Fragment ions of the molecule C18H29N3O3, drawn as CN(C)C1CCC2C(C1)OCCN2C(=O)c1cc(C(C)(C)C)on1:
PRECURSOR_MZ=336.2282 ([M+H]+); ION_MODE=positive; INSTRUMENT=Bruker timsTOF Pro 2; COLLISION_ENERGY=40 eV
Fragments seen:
336.2281(29) = C18H30N3O3+
291.1703(17) = C16H23N2O3+
263.1756(5) = C15H23N2O2+
249.1236(27) = C13H17N2O3+
207.1128(12) = C11H15N2O2+
196.1106(19)
195.1133(100) = C10H15N2O2+
166.0868(6) = C9H12NO2+
152.0713(75) = C8H10NO2+
151.0874(27) = C8H11N2O+
139.0995(16) = C8H13NO+
138.0921(7) = C8H12NO+
124.1127(22) = C8H14N+
122.0972(6) = C8H12N+
98.0607(5) = C5H8NO+
84.0809(8) = C5H10N+
79.0544(6) = C6H7+
Ion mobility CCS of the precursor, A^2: 192.7
